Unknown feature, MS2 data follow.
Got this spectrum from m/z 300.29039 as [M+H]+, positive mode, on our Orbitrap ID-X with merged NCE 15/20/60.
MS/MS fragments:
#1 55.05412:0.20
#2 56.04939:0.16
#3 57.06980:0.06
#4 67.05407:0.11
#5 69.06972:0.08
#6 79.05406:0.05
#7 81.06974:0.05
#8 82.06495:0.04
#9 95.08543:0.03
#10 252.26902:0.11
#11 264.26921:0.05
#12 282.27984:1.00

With [M+H]+ as the ion type, we get M = 300.29039 - 1.0073 = 299.2831.
One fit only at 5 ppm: C18H37NO2 (error +2.3 ppm, ring plus double bond equivalents 1).
Product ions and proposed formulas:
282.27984 C18H36NO+, loss of water (H2O)
252.26902 C17H34N+, loss of CH4O2
67.05407 C5H7+, loss of C13H31NO2
56.04939 C3H6N+, loss of C15H32O2
55.05412 C4H7+, loss of C14H31NO2
Fragments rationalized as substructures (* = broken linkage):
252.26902 *C(N)C(*)C=CCCCCCCCCCCCCC
67.05407 *C=CCCC*
55.05412 *CCCC
Identify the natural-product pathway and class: Fatty acids / Sphingolipids
Name: sphingosine; Formula: C18H37NO2; SMILES: C(CCCCC)CCCCCCCC=CC(O)C(N)CO
